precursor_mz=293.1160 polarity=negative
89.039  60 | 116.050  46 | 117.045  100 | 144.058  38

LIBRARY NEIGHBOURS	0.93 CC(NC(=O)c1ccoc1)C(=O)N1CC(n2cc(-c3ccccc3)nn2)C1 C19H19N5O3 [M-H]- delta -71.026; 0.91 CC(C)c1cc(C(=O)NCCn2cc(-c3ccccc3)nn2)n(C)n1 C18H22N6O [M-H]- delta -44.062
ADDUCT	[M-H]-
FORMULA	C15H14N6O
FRAGMENTS	144.058 C8H6N3-
SMILES	O=C(c1cc[nH]n1)N1CC(n2cc(-c3ccccc3)nn2)C1
INSTRUMENT	Bruker timsTOF Pro 2
COLLISION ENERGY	60 eV
CCS	180.4
